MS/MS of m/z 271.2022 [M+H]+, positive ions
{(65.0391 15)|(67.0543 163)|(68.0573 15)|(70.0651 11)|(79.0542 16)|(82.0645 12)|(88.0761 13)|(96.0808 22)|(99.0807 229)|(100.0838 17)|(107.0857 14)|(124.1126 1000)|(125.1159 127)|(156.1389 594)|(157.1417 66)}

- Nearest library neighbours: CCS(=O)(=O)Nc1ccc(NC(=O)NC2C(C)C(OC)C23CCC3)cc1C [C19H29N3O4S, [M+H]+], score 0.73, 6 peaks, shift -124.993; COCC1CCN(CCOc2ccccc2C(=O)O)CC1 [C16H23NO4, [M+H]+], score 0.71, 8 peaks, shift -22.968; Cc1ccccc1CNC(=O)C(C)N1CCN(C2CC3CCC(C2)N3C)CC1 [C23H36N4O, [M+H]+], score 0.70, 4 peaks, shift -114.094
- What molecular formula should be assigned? C14H26N2O3
- Structural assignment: CCC(NC1CCCC1OC)C(=O)N1CCOCC1
- Instrument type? Bruker timsTOF Pro 2
- CE: 40 eV
- CCS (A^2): 165.1
